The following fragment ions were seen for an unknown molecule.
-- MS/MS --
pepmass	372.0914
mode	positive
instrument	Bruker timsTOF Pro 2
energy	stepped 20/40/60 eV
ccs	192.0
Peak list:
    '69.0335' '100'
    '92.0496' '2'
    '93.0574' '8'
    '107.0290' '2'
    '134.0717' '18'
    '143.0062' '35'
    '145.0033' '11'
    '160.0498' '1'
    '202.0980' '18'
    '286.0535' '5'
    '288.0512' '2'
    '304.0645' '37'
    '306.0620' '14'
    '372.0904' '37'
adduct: [M+H]+
formula: C19H15ClFN3O2
name: 2-(2-chloro-6-fluorophenyl)-N-[3-(5-cyclopropyl-1,2,4-oxadiazol-3-yl)phenyl]acetamide
smiles: O=C(Cc1c(F)cccc1Cl)Nc1cccc(-c2noc(C3CC3)n2)c1
